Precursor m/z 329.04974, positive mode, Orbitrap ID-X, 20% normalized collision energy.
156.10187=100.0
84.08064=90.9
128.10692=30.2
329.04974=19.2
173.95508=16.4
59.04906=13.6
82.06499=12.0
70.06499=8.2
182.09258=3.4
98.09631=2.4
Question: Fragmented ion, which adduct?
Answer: [M+H]+
Question: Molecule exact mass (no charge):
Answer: 328.0423
Question: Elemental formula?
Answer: C13H17BrN2O3
Question: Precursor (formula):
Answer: C13H18BrN2O3+
Question: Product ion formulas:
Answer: 156.10187 C8H14NO2+, 128.10692 C7H14NO+, 84.08064 C5H10N+
Question: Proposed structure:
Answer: CCOCC(=O)N1CCC(Oc2ncccc2Br)C1
